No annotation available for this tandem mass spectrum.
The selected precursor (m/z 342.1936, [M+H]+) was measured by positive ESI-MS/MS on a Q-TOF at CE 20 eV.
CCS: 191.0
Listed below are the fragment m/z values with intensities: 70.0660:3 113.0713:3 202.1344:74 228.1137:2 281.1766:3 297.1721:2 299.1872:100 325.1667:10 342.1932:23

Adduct [M+H]+ -> M = 342.1936 - 1.0073 = 341.1863 Da
Within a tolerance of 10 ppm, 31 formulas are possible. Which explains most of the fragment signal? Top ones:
C10H25ClFN9O +2.5 ppm, 97%
C9H25FN9O2P +3.0 ppm, 99%
C18H23N5O2 +3.4 ppm, 99%
C10H27N7O4S +5.3 ppm, 59%
Coverage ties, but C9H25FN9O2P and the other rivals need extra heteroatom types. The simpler C18H23N5O2 is right (+3.4 ppm; RDBE 10).
Working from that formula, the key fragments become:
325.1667 C18H21N4O2+, loss of ammonia (H3N)
299.1872 C17H23N4O+, loss of isocyanic acid (CHNO)
202.1344 C12H16N3+, loss of C6H8N2O2
113.0713 C5H9N2O+, loss of C13H15N3O
Structural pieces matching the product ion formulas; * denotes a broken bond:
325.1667 *C(=O)N1CCCC1C(=O)Nc1cc(C)n(-c2cc(C)cc(C)c2)n1
299.1872 *N1CCCC1C(=O)Nc1cc(C)n(-c2cc(C)cc(C)c2)n1
202.1344 *Nc1cc(C)n(-c2cc(C)cc(C)c2)n1
113.0713 *C1CCCN1C(N)=O
Candidate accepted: Cc1cc(C)cc(-n2nc(NC(=O)C3CCCN3C(N)=O)cc2C)c1, C18H23N5O2.
